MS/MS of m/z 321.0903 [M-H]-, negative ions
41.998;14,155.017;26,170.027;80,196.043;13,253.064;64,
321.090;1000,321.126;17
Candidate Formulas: C16H19FN2S2 (+0.6 ppm), C10H19ClN6O2S (-0.9 ppm), C15H15FN2O5 (+3.3 ppm), C15H18N2O4S (-3.6 ppm), C11H20ClN4O3P (+4.4 ppm); 34 CHNOPSFCl formulas within 5 ppm
Formula: C15H18N2O4S
Fragments: 253.064 C11H13N2O3S-; 170.027 C7H8NO2S-
Smiles: Cc1ccc(S(=O)(=O)NCCCNC(=O)c2ccco2)cc1
Instrument: Orbitrap ID-X
Collision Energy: NCE 20%
